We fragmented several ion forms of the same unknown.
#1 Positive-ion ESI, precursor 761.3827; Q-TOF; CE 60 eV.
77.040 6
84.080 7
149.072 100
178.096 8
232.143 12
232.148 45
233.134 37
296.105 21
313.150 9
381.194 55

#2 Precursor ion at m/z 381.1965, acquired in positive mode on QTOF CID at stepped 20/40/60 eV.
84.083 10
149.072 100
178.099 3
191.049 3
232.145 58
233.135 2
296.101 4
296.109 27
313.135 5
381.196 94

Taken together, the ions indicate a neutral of 380.1877 from 761.3827 as [2M+H]+; 380.1892 from 381.1965 as [M+H]+.
FORMULA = C18H28N4O3S
FRAGMENTS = from the [2M+H]+ precursor, 381.194 C18H29N4O3S+; 232.143 C13H18N3O+; 178.096 C9H12N3O+; 149.072 C8H9N2O+; 84.080 C5H10N+
SMILES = O=C(c1[nH]nc2c1CCCC2)N1CCCC(S(=O)(=O)NC2CCCC2)C1
NAME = N-cyclopentyl-1-(4,5,6,7-tetrahydro-2H-indazole-3-carbonyl)piperidine-3-sulfonamide
